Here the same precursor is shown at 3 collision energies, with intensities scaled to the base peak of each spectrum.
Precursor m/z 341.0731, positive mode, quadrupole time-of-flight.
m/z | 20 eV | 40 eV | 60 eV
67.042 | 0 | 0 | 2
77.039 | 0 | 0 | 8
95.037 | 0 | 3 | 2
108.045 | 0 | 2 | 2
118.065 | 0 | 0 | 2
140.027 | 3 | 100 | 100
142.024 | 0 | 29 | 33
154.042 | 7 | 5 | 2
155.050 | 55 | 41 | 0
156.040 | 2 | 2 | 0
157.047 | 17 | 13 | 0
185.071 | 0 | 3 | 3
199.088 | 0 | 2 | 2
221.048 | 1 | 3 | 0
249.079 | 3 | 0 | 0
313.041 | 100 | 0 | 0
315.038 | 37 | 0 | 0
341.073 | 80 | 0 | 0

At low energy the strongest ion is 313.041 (C13H14ClN2O3S+), but at high energy 140.027 (C7H7ClN+) outgrows it.
- Which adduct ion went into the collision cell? [M+H]+
- What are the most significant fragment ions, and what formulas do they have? 313.041 C13H14ClN2O3S+; 140.027 C7H7ClN+
- Suggest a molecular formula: C15H17ClN2O3S
- Which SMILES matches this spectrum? CCOc1ccncc1S(=O)(=O)N(CC)c1ccccc1Cl
